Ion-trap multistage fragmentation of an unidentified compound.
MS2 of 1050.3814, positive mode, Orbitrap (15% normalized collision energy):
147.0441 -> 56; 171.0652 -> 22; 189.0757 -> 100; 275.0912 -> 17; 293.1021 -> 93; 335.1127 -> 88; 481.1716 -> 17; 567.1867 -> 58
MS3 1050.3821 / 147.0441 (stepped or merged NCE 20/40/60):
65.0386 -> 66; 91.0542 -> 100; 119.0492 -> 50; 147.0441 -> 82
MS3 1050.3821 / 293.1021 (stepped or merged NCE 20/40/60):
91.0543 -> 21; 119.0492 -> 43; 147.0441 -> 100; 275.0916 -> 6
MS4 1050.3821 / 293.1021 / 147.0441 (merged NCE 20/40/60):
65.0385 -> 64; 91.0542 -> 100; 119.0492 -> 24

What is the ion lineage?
C49H64NO24+, minus C40H57NO22 gives C9H7O2+
- Which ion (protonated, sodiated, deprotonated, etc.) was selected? [M+NH4]+
- Formula: C49H60O24
- Molecule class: Organooxygen compounds / Carbohydrates and carbohydrate conjugates
- Identify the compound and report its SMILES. CC(=O)OC1C(C)OC(OC2C(C)OC(OC3C(C)OC(c4c(O)cc(OC5OC(CO)C(O)C5O)c(C(=O)CCc5ccc(O)cc5)c4O)C(O)C3O)C(O)C2OC(=O)C=Cc2ccc(O)cc2)C(O)C1O
